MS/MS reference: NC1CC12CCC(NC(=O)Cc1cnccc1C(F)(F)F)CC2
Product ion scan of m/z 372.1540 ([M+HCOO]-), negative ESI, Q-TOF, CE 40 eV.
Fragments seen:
312.1071 6
286.1393 18
286.1340 14 C16H17FN3O-
164.0345 10
163.0322 2
160.0371 100 C7H5F3N-
143.0223 8
Collision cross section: 185.4
